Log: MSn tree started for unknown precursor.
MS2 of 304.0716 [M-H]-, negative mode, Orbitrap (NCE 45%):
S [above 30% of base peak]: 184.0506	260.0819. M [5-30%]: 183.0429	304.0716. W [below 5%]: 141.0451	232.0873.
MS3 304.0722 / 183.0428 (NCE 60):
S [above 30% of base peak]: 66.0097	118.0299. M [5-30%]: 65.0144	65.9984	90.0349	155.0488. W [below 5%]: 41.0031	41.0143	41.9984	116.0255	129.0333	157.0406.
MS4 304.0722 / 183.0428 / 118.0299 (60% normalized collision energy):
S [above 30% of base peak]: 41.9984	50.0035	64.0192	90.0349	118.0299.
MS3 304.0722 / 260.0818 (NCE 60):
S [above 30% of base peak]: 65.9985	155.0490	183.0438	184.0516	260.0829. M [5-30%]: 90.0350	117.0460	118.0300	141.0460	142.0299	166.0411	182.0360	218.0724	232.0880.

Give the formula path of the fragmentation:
C17H10N3O3-, minus C7H5O2 gives C10H5N3O-, minus C3HN2 gives C7H4NO-
C17H10N3O3-, minus CO2 gives C16H10N3O-
Formula: C17H11N3O3
Smiles: O=C(O)c1cccc(Nc2ncnc3c2oc2ccccc23)c1
Name: 3-([1]benzofuro[3,2-d]pyrimidin-4-ylamino)benzoic acid
